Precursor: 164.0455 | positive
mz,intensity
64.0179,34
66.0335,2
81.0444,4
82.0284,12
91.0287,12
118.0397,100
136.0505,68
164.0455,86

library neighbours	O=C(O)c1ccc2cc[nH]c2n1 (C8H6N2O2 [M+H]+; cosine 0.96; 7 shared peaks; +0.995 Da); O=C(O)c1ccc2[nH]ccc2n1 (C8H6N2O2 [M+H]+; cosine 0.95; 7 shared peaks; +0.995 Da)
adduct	[M+H]+
neutral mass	163.0382
formula	C7H5N3O2
name	7H-PYRROLO[2,3-D]PYRIMIDINE-4-CARBOXYLIC ACID
smiles	O=C(O)c1ncnc2[nH]ccc12
instrument	Orbitrap ID-X
collision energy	merged NCE 20/30/60
